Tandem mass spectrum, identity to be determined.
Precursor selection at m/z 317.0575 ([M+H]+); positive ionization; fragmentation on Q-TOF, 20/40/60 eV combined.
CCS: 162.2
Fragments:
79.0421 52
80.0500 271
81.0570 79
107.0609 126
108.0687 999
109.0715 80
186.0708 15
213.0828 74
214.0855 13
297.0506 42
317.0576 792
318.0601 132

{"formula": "C13H11F3N2O2S", "smiles": "Cc1ccncc1NS(=O)(=O)c1ccccc1C(F)(F)F"}
